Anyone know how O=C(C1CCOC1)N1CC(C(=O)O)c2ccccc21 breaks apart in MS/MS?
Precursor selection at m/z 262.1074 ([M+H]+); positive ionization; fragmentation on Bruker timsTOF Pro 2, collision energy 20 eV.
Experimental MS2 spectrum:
<peaks>
71.049  8 C4H7O+
99.044  38 C5H7O2+
118.065  64 C8H8N+
164.071  100 C9H10NO2+
262.107  49 C14H16NO4+
</peaks>
CCS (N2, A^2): 154.3
